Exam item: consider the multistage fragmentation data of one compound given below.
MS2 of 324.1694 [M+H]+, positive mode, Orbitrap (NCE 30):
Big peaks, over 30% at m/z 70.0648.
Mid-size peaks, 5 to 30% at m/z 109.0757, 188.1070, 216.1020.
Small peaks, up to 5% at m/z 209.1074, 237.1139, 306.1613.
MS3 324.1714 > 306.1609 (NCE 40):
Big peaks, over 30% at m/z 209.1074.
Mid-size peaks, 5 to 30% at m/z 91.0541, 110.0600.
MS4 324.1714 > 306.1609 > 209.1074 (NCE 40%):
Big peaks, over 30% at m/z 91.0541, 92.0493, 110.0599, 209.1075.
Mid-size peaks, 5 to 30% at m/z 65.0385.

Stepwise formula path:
C19H22N3O2+ -(H2O)-> C19H20N3O+
Q: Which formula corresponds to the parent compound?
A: C19H21N3O2
Q: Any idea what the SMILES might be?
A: c1(CC(=O)N2CCCC2C(=O)Nc2cccc(C)n2)ccccc1
